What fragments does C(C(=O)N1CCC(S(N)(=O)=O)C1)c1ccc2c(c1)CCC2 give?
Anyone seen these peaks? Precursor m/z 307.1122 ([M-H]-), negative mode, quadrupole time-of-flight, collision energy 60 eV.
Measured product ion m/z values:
strong (>30%): 78.974 79.982
medium (5-30%): 61.971 63.963 149.040
weak (<5%): 105.997
Collision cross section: 178.4
